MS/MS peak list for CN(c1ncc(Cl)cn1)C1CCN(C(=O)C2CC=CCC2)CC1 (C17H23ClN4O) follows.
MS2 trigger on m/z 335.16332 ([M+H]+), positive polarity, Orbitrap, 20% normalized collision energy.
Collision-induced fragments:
ABUNDANT, above 30% of base peak | 84.08044 [C5H10N+] 192.13812 [C12H18NO+] 227.10579 [C10H16ClN4+] 335.16244 [C17H24ClN4O+]
LESS ABUNDANT, 5-30% | 81.06958 [C6H9+] 150.09108 [C9H12NO+]
LOW ABUNDANCE, below 5% | 109.06437 [C7H9O+] 144.03287 [C5H7ClN3+]
